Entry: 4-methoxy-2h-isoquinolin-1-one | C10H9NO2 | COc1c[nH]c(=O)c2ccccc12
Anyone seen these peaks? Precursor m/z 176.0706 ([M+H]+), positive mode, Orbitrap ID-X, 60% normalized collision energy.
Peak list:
78.0463 [0.03]
86.0034 [0.63]
104.0494 [0.34]
105.0335 [0.05]
105.0572 [0.11]
132.0445 [0.03]
133.0523 [1.00]
161.0474 [0.37]
